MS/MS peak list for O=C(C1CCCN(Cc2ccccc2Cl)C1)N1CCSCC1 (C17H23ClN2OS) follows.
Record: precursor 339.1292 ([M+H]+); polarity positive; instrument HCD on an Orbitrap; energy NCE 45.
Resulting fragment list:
81.0333 27
104.0526 25
110.0598 27
125.0151 816
130.0319 24
168.0573 109
208.0885 999
236.0834 675
339.1284 247
